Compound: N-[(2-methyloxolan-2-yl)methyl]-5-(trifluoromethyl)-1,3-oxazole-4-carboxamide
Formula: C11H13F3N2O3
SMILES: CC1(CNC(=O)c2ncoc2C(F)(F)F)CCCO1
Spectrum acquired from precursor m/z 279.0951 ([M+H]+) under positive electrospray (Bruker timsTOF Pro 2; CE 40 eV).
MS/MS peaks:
163.996   100 C5HF3NO2+
99.081   46 C6H11O+
81.070   14 C6H9+
79.055   9 C6H7+
113.999   8
161.016   6 C5H3F2N2O2+
181.022   6 C5H4F3N2O2+
69.070   5 C5H9+
136.002   4 C4HF3NO+
121.004   3
Ion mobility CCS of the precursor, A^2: 153.4
